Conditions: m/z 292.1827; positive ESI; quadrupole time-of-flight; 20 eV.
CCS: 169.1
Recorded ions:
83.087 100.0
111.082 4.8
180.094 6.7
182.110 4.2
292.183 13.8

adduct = [M+H]+
neutral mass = 291.1747
formula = C16H22FN3O
fragments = 182.110 C9H13FN3+; 180.094 C9H11FN3+; 111.082 C7H11O+; 83.087 C6H11+
groups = amide; pyridine; piperazine; aryl fluoride
smiles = CC1(C(=O)N2CCN(c3cccc(F)n3)CC2)CCCC1
